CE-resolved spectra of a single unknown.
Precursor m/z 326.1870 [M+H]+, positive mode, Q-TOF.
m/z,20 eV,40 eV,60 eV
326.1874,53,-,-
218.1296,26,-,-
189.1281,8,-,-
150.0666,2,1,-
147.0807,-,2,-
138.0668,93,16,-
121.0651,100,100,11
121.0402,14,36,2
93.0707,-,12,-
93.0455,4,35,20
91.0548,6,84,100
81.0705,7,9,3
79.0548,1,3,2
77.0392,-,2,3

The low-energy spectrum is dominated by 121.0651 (C8H9O+), the high-energy spectrum by 91.0548 (C7H7+).
fragments	218.1296 C12H16N3O+; 138.0668 C6H8N3O+; 121.0651 C8H9O+; 121.0402 C6H5N2O+; 93.0707 C7H9+; 93.0455 C5H5N2+; 91.0548 C7H7+
formula	C19H23N3O2
smiles	COc1ccccc1C1(CNC(=O)c2cnc(C)cn2)CCCC1
